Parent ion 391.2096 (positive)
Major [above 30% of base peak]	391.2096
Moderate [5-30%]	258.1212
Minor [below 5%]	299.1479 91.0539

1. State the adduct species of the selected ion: [M+H]+
2. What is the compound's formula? C21H25F3N4
3. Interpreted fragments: 299.1479 C14H18F3N4+; 258.1212 C12H15F3N3+; 91.0539 C7H7+
4. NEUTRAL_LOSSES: C7H8 (toluene) to 299.1479
5. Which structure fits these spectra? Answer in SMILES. FC(F)(F)c1nc(N2CCN(Cc3ccccc3)CC2)nc2c1CCCCC2
6. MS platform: Orbitrap ID-X
7. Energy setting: NCE 20
